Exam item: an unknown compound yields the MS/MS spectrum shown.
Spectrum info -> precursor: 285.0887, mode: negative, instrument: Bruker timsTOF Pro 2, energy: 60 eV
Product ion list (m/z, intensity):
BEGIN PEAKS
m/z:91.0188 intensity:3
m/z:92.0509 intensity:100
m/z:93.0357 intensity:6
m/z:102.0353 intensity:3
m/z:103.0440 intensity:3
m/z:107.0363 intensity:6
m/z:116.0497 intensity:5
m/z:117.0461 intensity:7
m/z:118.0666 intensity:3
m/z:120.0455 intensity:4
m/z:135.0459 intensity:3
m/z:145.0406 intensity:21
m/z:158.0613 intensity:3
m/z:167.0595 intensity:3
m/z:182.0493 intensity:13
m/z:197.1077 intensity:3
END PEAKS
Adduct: [M-H]-
Neutral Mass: 286.0954
Precursor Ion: C15H13N2O4-
Fragments: 197.1077 C13H13N2-, 182.0493 C11H6N2O-, 145.0406 C8H5N2O-, 120.0455 C7H6NO-, 117.0461 C7H5N2-, 116.0497 C8H6N-, 93.0357 C6H5O-, 92.0509 C6H6N-
Formula: C15H14N2O4
Rdbe: 10
Groups: carboxylic acid; amide; pyridine; furan
Smiles: Cc1ccncc1C(=O)N1CCc2occc2C1C(=O)O
Name: 5-(4-methylpyridine-3-carbonyl)-4H,5H,6H,7H-furo[3,2-c]pyridine-4-carboxylic acid
